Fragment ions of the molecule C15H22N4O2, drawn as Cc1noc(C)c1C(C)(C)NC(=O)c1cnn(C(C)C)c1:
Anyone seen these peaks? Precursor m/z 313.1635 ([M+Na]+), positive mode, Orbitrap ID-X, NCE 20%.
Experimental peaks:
138.0911 | 7,
176.0785 | 7,
190.1224 | 31,
313.1634 | 100
